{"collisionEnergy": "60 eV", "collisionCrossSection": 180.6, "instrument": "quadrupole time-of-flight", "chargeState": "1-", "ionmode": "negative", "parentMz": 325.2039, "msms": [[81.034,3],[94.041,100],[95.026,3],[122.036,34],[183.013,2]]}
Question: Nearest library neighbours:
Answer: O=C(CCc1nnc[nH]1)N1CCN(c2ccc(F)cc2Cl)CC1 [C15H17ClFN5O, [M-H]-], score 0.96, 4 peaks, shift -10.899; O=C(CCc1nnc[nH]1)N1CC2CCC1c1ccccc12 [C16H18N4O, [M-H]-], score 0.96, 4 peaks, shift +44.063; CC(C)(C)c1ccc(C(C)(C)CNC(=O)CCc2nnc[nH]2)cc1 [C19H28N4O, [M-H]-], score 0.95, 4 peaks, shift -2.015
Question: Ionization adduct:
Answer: [M-H]-
Question: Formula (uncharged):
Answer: C19H26N4O
Question: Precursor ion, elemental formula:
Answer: C19H25N4O-
Question: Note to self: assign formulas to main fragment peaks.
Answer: 122.036 C5H4N3O-; 94.041 C4H4N3-
Question: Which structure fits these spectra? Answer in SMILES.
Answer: O=C(CCc1nnc[nH]1)NCC1(c2ccccc2)CCCCCC1
